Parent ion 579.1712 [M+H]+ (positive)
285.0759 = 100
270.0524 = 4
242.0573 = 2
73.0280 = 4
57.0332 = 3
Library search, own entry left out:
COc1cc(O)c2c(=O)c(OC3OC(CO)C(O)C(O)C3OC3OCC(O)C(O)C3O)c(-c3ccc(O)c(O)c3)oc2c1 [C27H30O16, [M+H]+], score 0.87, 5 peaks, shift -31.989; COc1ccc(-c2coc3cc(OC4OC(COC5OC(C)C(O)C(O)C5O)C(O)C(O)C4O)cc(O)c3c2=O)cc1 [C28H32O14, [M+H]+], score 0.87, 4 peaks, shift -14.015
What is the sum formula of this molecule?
C27H30O14
Interpreted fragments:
285.0759 C16H13O5+, 270.0524 C15H10O5+, 73.0280 C3H5O2+
Which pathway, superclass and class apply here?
Shikimates and Phenylpropanoids > Flavonoids > Flavones
Structural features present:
phenol, alcohol, methoxy, glycoside, benzene ring
Proposed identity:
Yuankanin
What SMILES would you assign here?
COc1cc(OC2OC(COC3OCC(O)C(O)C3O)C(O)C(O)C2O)c2c(=O)cc(-c3ccc(O)cc3)oc2c1
Instrument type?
Orbitrap ID-X
Energy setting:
NCE 60%
